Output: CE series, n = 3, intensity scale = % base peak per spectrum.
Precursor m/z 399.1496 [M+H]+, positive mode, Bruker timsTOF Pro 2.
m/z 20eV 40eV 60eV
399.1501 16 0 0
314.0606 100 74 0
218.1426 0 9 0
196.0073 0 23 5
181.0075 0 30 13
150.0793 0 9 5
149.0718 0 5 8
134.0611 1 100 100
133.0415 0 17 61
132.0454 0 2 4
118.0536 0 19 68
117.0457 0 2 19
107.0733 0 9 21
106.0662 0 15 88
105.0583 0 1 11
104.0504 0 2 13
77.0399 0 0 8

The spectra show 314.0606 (C15H12N3O3S+) as the strongest signal at low energy, with 134.0611 (C8H8NO+) taking its place at high energy.
- Exercise: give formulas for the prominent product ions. 314.0606 C15H12N3O3S+; 196.0073 C8H6NO3S+; 181.0075 C7H5N2O2S+; 134.0611 C8H8NO+; 118.0536 C7H6N2+; 117.0457 C7H5N2+; 106.0662 C7H8N+; 105.0583 C7H7N+
- Which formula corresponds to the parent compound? C20H22N4O3S
- What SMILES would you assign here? N(c1ccc(C(=O)NC2CCCC2)cc1C)S(=O)(=O)c1c[nH]c2ncccc12
